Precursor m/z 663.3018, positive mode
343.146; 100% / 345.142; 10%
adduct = [2M+Na]+
neutral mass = 320.1558
formula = C17H24N2O2S
precursor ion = C34H48N4NaO4S2+
instrument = Bruker timsTOF Pro 2
collision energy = 20 eV
ccs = 250.1
